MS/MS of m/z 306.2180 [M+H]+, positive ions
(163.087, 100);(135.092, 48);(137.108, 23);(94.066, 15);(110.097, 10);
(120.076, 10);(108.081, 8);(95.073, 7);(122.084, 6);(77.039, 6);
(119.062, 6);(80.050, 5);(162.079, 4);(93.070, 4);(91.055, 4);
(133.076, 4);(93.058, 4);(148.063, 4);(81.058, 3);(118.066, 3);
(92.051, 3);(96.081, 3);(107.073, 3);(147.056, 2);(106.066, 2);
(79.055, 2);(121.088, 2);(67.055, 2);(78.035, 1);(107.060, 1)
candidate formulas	C10H27N9S (-0.9 ppm), C17H27N3O2 (+1.3 ppm), C14H28FN3O3 (-2.4 ppm), C15H32NO3P (-4.1 ppm), C10H24FN9O (+6.4 ppm); 9 CHNOPSFCl formulas within 10 ppm
formula	C17H27N3O2
smiles	COC1(C)CC(NC(=O)Nc2c(C)cc(C)nc2C)C1(C)C
instrument	Bruker timsTOF Pro 2
collision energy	60 eV
ccs	182.8
